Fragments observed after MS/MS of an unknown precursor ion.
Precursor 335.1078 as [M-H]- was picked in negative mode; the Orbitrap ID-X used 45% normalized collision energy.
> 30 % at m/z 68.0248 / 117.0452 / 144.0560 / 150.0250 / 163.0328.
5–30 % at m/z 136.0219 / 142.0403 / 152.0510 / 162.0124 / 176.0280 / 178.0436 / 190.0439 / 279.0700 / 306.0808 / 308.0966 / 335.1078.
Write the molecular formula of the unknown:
C17H16N6S
Annotation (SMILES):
CCc1cc2c(NCc3ccc(-n4cncn4)cc3)ncnc2s1
